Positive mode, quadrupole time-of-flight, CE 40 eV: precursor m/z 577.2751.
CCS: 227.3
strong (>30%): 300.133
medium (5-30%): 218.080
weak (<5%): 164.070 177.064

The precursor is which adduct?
[2M+Na]+
Molecular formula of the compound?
C14H19N3O3
Functional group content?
carboxylic acid; amide; pyrrolidine; pyrazole
Annotated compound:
7-[3-(4-methyl-1H-pyrazol-1-yl)propanoyl]-7-azabicyclo[2.2.1]heptane-2-carboxylic acid
Putative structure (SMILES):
C1(C(=O)O)CC2CCC1N2C(=O)CCn1cc(C)cn1
